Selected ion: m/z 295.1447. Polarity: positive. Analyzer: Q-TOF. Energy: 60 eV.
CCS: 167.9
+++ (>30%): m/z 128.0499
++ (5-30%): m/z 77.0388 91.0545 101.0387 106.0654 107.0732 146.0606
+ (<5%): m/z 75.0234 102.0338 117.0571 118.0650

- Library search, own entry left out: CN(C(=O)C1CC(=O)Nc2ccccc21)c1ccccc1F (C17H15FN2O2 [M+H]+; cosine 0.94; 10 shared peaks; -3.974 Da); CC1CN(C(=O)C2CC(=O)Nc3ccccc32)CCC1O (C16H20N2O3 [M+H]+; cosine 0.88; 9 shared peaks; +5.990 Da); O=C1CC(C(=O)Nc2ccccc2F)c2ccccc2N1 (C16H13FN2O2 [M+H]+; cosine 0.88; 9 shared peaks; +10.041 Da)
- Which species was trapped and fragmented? [M+H]+
- Formula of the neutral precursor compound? C18H18N2O2
- Characteristic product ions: 91.0545 = benzyl/tropylium; 77.0388 = phenyl
- Best-matching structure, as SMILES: Cc1ccc(N(C)C(=O)C2CC(=O)Nc3ccccc32)cc1
